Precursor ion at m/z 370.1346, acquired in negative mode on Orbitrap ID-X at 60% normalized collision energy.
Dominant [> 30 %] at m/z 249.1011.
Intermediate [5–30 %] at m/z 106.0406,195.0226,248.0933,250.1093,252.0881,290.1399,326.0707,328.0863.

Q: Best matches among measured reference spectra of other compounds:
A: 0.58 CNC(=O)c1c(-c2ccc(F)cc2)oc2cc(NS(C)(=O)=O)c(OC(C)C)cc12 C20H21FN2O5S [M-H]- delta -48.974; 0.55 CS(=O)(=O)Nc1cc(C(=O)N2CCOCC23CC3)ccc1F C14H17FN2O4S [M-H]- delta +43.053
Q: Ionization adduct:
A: [M-H]-
Q: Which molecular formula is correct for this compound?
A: C18H21N5O2S
Q: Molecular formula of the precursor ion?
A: C18H20N5O2S-
Q: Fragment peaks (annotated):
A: 328.0863 C15H14N5O2S-, 250.1093 C14H12N5-, 248.0933 C14H10N5-
Q: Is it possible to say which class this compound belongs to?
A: Benzenesulfonyl compounds
Q: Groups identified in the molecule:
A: sulfone, aniline nitrogen, benzene ring, imidazole, pyrimidine
Q: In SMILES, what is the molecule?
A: Cc1ncc(-c2ccnc(Nc3ccc(S(C)(=O)=O)cc3)n2)n1C(C)C
